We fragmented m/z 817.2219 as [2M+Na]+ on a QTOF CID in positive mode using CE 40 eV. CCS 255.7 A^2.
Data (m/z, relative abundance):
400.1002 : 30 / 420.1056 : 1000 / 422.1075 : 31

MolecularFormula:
C19H21F2NO4S
